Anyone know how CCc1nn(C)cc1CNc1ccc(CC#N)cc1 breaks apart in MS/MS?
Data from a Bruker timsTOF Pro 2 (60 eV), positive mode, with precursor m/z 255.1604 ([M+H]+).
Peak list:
[77.039/18; 82.066/83; 83.061/30; 89.039/87; 95.061/54; 104.050/100; 105.057/63; 108.068/13; 109.076/32; 116.050/55; 123.092/48; 145.076/37]
